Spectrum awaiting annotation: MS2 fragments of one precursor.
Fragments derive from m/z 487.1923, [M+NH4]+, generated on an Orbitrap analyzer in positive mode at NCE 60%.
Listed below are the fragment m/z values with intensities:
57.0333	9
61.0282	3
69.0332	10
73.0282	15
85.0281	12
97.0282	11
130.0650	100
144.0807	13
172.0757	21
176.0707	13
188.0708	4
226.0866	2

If [M+NH4]+ is correct, the neutral compound is 487.1923 - 18.0338 = 469.1585 Da.
Exam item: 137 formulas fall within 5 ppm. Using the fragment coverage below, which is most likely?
C21H27NO11 +0.1 ppm, 99%
C23H24FN5O3S +0.2 ppm, 100%
C16H24N9O6P -0.5 ppm, 100%
C17H24ClN9O5 -0.9 ppm, 100%
C24H28N3O3PS -0.9 ppm, 100%
Rather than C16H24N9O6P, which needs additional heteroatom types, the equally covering C21H27NO11 is selected (+0.1 ppm, RDBE 9).
Explained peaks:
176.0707 C10H10NO2+, loss of C11H21NO9
172.0757 C11H10NO+, loss of C10H21NO10
144.0807 C10H10N+, loss of C11H21NO11
130.0650 C9H8N+, loss of C12H23NO11; indolylmethyl (quinolinium)
73.0282 C3H5O2+, loss of C18H26N2O9
Fragment-to-structure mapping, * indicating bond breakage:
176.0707 *n1cc(CC(=O)O)c2ccccc21
130.0650 *Cc1cn(*)c2ccccc12
What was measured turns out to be O=C(O)Cc1cn(C2OCC(O)C(O)C2OC2OC(CO)C(O)C(O)C2O)c2ccccc12, i.e. C21H27NO11.
Isomers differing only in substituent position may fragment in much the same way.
